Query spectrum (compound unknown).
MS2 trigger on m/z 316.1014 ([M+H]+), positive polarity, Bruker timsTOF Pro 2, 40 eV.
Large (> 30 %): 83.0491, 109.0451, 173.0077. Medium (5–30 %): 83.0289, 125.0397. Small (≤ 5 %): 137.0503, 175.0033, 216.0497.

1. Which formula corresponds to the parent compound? C14H18FNO4S
2. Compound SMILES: Cc1cccc(S(=O)(=O)N2CCOCC23CCOC3)c1F
